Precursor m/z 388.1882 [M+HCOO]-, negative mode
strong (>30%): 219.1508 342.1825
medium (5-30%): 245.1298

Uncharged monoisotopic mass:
343.1896
Which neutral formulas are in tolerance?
C11H27ClFN7O2 (+0.3 ppm), C19H25N3O3 (+1.2 ppm), C14H28F3N3OS (-1.5 ppm), C17H27F2N3S (+1.8 ppm), C14H31FNO5P (-7.0 ppm); 38 CHNOPSFCl formulas within 10 ppm
Formula:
C19H25N3O3
Major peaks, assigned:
342.1825 C19H24N3O3-, 245.1298 C14H17N2O2-, 219.1508 C13H19N2O-
2D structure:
Cc1ccccc1C(C)(C)CNC(=O)CNC(=O)NCc1ccco1
MS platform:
Bruker timsTOF Pro 2
CE:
20 eV
Collision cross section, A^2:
194.8
